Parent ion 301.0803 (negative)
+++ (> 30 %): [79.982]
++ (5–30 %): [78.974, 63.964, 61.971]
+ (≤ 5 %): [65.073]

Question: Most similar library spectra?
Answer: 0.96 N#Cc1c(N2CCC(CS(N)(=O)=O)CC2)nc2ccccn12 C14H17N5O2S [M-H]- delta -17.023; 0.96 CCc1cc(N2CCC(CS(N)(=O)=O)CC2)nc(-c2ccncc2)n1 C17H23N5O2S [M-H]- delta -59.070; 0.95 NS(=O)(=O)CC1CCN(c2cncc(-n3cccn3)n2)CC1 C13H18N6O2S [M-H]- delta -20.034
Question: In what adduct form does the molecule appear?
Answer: [M-H]-
Question: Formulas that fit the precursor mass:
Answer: C11H18N4O2S2 (+1.5 ppm), C10H14F4N2O4 (-4.6 ppm), C9H17F3N4S2 (+9.6 ppm); 53 CHNOPSFCl formulas within 10 ppm
Question: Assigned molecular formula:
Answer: C11H18N4O2S2
Question: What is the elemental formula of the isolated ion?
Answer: C11H17N4O2S2-
Question: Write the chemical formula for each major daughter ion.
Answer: 79.982 H2NO2S-, 78.974 HNO2S-, 63.964 O2S-
Question: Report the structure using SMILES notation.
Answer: NS(=O)(=O)CC1CCC(Nc2nc(C3CC3)ns2)C1
Question: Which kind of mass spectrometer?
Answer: Bruker timsTOF Pro 2
Question: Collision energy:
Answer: 60 eV
Question: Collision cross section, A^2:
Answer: 170.3
